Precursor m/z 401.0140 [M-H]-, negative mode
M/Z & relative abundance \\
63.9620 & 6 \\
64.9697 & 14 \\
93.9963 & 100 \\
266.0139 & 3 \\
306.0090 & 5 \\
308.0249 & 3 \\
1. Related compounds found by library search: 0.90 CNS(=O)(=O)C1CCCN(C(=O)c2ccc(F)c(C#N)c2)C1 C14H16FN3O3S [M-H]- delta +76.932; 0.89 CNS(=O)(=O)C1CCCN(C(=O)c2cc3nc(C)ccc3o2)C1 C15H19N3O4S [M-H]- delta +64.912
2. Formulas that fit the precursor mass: C16H16Cl2N2O4S (+1.2 ppm), C19H15Cl2F3S (-2.7 ppm), C12H14ClF3N4O2S2 (+3.5 ppm); 135 CHNOPSFCl formulas within 5 ppm
3. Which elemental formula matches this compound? C16H16Cl2N2O4S
4. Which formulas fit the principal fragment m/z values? 306.0090 C15H10Cl2NO2-; 93.9963 CH4NO2S-; 64.9697 HO2S-; 63.9620 O2S-
5. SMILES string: CNS(=O)(=O)c1cc(C(=O)N2CCc3c(Cl)cc(Cl)cc3C2)c(C)o1
6. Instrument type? Orbitrap ID-X
7. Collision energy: NCE 30%
